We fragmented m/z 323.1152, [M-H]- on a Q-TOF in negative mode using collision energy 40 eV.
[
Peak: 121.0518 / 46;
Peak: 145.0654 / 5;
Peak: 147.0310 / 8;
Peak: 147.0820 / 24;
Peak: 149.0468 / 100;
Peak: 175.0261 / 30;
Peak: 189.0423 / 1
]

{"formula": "C17H16N4O3", "precursor_ion": "C17H15N4O3-", "groups": "amide, benzene ring, furan", "smiles": "Cc1cc2c(cc1C)OC(C(=O)Nc1nnc(-c3ccoc3)[nH]1)C2"}
